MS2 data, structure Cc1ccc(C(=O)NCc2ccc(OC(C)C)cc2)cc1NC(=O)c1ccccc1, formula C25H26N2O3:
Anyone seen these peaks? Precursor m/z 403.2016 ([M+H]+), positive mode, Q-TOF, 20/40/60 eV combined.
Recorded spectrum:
+++, 30-100%:
107.0494
++, 5-30%:
149.0968,238.0869
+, 0-5%:
77.0386,105.0336
Collision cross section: 215.6
